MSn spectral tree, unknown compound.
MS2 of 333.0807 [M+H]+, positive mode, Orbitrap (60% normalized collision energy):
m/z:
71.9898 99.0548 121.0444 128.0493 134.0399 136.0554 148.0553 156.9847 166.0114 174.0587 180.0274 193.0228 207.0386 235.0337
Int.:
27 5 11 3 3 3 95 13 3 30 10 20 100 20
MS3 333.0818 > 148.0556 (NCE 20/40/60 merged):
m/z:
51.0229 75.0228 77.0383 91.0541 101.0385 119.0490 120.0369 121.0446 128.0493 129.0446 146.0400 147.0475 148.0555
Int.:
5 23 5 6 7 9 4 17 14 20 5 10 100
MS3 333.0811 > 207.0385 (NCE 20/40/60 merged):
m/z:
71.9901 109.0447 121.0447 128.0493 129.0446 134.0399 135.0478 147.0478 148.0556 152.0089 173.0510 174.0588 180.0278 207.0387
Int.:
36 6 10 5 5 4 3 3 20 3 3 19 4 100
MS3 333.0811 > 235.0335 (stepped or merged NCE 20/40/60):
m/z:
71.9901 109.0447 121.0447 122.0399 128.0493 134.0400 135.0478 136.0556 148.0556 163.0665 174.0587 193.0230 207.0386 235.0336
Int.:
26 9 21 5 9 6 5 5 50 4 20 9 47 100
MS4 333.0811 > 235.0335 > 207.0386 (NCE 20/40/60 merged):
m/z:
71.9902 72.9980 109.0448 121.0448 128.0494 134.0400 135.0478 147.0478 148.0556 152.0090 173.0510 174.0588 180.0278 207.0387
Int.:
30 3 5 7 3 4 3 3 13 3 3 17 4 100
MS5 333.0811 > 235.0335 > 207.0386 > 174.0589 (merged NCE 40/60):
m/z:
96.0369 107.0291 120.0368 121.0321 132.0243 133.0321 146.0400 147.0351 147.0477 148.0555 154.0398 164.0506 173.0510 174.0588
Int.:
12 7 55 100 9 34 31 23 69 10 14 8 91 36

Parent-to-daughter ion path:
C15H14FN4O2S+ -(C5H6N2O2)-> C10H8FN2S+
C15H14FN4O2S+ -(C4H6N2O)-> C11H8FN2OS+ -(CO)-> C10H8FN2S+ -(HS)-> C10H7FN2+
Formula: C15H13FN4O2S
Smiles: Cc1cc(NC(=O)CSc2nccn2-c2ccc(F)cc2)no1
